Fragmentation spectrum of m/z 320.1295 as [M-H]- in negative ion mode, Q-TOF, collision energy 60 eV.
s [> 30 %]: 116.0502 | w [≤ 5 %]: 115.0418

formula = C20H19NO3
precursor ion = C20H18NO3-
fragments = 116.0502 C8H6N-
groups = carboxylic acid, amide, benzene ring, pyrrolidine
smiles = O=C(O)c1ccc(CCC(=O)N2C3CCC2c2ccccc23)cc1
name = 4-(3-{11-azatricyclo[6.2.1.0,2,7]undeca-2,4,6-trien-11-yl}-3-oxopropyl)benzoic acid
